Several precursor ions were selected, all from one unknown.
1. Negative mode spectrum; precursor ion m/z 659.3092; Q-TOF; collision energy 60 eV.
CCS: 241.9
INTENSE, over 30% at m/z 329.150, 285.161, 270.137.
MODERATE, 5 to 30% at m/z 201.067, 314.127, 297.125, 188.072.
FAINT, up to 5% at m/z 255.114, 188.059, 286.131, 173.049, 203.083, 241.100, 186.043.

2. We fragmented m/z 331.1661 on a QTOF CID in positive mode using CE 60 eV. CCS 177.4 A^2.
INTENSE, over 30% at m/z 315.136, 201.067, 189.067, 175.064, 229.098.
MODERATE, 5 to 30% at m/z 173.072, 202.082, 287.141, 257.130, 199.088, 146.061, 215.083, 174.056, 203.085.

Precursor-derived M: 330.1582 from 659.3092 as [2M-H]-, 330.1588 from 331.1661 as [M+H]+.
{"formula": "C18H22N2O4", "fragments": "from the [2M-H]- precursor, 329.150 C18H21N2O4-; 297.125 C17H17N2O3-; 285.161 C17H21N2O2-; 201.067 C11H9N2O2-; 188.072 C11H10NO2-", "smiles": "N1(c2ccnc3cc(OC)c(OC)cc23)CCCC(CC(=O)O)C1"}
